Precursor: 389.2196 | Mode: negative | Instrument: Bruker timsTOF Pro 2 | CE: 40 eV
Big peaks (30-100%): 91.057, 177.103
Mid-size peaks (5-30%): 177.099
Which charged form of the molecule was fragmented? [M+HCOO]-. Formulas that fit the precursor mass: C19H28N4O2 (+0.5 ppm), C17H33N2O3P (-4.3 ppm), C18H33ClN2O2 (-4.8 ppm), C19H33FO2S (+8.3 ppm); 22 CHNOPSFCl formulas within 10 ppm. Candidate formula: C19H28N4O2. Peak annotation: 177.103 C10H13N2O-; 91.057 C7H7-. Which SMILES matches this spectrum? O=C(Cc1ccccc1)NCCNC(=O)NC1CCN(C2CC2)CC1.
